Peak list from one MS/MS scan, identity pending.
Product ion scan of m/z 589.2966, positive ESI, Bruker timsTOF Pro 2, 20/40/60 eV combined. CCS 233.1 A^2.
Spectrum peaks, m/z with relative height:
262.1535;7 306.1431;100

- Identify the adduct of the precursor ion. [2M+Na]+
- Give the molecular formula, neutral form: C13H21N3O4
- Inferred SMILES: CCOCC1CCCCN1C(=O)Cn1nc(C)oc1=O
